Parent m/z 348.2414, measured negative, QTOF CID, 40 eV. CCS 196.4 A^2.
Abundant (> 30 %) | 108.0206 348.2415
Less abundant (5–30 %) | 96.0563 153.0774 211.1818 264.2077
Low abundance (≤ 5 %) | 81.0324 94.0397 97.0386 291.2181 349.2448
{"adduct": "[M-H]-", "formula": "C18H31N5O2", "smiles": "CNC(=O)Cn1cc(NC(=O)CNC2CCCCC2C(C)(C)C)cn1", "name": "2-[(2-tert-butylcyclohexyl)amino]-N-{1-[(methylcarbamoyl)methyl]-1H-pyrazol-4-yl}acetamide"}
